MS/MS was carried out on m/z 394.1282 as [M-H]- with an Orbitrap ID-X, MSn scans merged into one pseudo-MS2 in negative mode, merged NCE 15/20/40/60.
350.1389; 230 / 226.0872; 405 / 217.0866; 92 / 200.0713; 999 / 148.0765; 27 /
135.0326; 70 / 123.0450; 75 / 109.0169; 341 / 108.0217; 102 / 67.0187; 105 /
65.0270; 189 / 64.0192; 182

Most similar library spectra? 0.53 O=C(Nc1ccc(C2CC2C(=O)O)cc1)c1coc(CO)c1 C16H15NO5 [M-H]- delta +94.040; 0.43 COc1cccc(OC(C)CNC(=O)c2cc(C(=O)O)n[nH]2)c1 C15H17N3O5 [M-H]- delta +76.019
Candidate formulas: C13H20F3N7O2S (+0.9 ppm), C9H24Cl2FN9O3 (-2.1 ppm), C18H17N7O4 (+3.2 ppm), C22H21NO6 (-3.6 ppm), C10H27ClFN7O2S2 (+3.7 ppm); 64 CHNOPSFCl formulas within 5 ppm
Give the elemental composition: C22H21NO6
Formula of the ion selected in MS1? C22H20NO6-
Degrees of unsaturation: 13
Any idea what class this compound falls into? Organic acids and derivatives / Carboxylic acids and derivatives
Output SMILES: c1(C(NC(=O)CCc2c(C)c3ccc(OC)cc3oc2=O)C(=O)O)ccccc1
Which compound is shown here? 2-[3-(7-METHOXY-4-METHYL-2-OXO-2H-CHROMEN-3-YL)PROPANAMIDO]-2-PHENYLACETIC ACID
